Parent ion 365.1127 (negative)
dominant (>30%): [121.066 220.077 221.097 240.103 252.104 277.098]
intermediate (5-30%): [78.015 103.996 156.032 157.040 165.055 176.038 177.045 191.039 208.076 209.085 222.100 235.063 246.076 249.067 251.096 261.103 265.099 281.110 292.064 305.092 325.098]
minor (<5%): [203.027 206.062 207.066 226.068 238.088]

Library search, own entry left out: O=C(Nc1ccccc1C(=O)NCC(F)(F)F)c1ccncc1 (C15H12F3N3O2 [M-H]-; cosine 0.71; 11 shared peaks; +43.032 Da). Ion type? [M-H]-. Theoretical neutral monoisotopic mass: 366.1191. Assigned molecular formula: C18H17F3N2O3. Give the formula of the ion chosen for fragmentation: C18H16F3N2O3-. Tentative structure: COCc1ccc(C(=O)Nc2ccccc2C(=O)NCC(F)(F)F)cc1. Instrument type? Bruker timsTOF Pro 2. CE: 40 eV. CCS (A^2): 183.0.
